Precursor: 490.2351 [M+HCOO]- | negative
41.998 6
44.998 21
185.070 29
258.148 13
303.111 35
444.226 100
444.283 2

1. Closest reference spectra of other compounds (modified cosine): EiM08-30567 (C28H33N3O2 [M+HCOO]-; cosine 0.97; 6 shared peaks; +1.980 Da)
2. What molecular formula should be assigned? C27H31N3O3
3. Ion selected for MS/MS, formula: C28H32N3O5-
4. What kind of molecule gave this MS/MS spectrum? Isoquinolones and derivatives
5. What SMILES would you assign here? COCCN1C(=O)c2ccccc2C(C(=O)NCCc2c[nH]c3ccccc23)C12CCCC2
6. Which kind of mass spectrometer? Orbitrap ID-X
7. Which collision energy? NCE 20
